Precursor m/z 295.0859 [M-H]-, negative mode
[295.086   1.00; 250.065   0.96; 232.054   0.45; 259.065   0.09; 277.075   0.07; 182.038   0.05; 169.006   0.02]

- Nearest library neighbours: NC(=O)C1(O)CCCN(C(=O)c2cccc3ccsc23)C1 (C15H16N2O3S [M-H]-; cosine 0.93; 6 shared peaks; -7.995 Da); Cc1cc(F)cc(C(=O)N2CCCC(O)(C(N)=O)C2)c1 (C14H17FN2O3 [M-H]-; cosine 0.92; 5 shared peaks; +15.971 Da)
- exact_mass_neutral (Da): 296.0928
- Candidate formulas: C14H17ClN2O3 (+1.4 ppm), C10H18FN2O5P (-1.9 ppm), C12H13FN4O4 (+3.7 ppm); 40 CHNOPSFCl formulas within 10 ppm
- Which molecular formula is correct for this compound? C14H17ClN2O3
- Determine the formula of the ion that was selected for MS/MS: C14H16ClN2O3-
- Assign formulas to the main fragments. 277.075 C14H14ClN2O2-; 259.065 C14H12ClN2O-; 250.065 C13H13ClNO2-; 232.054 C13H11ClNO-; 182.038 C9H9ClNO-
- Please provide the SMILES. Cc1cc(C(=O)N2CCCC(O)(C(N)=O)C2)ccc1Cl
- Proper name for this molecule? 1-(4-chloro-3-methylbenzoyl)-3-hydroxypiperidine-3-carboxamide
- Which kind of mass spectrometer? Bruker timsTOF Pro 2
- Which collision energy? 20 eV
- CCS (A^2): 167.8
